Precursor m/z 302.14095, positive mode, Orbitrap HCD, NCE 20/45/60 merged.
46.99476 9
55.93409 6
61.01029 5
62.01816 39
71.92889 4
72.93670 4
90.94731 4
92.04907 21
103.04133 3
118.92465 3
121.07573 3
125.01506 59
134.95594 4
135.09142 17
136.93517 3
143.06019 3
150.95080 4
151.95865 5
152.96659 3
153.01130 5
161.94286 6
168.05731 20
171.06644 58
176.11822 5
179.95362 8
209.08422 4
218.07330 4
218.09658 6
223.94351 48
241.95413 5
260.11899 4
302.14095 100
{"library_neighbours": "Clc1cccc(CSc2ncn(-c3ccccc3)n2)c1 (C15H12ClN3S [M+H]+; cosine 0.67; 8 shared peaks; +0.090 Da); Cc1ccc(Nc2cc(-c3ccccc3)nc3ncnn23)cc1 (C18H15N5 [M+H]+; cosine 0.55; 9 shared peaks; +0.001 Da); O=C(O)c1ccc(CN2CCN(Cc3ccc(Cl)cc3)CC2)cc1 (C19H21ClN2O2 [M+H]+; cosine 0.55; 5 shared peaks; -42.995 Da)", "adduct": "[M+H]+", "formula": "C17H20ClN3", "precursor_ion": "C17H21ClN3+", "smiles": "c1ccc(CN2CCN(Cc3cccc(Cl)c3)CC2)cn1", "name": "1-(3-chlorobenzyl)-4-(3-pyridinylmethyl)piperazine"}
